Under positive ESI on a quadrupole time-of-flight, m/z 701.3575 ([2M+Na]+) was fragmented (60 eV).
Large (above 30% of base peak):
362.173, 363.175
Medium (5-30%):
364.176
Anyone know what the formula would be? C21H25NO3
